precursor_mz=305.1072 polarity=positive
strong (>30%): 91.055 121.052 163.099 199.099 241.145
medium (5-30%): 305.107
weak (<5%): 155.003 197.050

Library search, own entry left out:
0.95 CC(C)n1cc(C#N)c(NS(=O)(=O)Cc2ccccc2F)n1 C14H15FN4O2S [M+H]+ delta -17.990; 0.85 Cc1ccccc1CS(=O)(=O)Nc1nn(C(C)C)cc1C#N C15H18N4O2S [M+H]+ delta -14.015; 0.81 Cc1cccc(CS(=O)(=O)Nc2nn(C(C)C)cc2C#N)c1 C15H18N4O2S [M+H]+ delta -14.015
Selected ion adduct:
[M+H]+
Formulas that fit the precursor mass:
C22H12N2 (-0.4 ppm), C14H16N4O2S (+1.7 ppm), C13H21ClN2O2S (-4.3 ppm), C11H15ClF2N6 (-5.1 ppm); 51 CHNOPSFCl formulas within 10 ppm
What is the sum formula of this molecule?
C14H16N4O2S
Identify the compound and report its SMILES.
CC(C)n1cc(C#N)c(NS(=O)(=O)Cc2ccccc2)n1
MS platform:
Bruker timsTOF Pro 2
Energy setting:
20 eV
Collision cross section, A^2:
165.1
